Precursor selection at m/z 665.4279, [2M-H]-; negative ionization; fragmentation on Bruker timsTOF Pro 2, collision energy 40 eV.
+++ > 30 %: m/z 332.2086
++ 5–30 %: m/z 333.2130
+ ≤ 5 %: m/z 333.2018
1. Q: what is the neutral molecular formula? C17H27N5O2
2. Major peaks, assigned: 332.2086 C17H26N5O2-
